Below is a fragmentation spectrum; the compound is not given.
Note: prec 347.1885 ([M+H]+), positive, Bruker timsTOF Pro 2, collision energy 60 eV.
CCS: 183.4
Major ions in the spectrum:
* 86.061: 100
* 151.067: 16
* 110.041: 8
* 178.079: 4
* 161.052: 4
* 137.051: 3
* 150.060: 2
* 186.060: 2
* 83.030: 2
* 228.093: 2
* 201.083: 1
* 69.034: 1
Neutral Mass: 346.1805
Precursor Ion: C18H24FN4O2+
Fragments: 178.079 C9H9FN3+; 161.052 C9H6FN2+; 110.041 C6H5FN+; 86.061 C4H8NO+
Formula: C18H23FN4O2
Rdbe: 9
Groups: amide; benzene ring; pyrazole; aryl fluoride
Smiles: CC(C)(C)C(=O)NCCCC(=O)Nc1cc(F)ccc1-n1cccn1
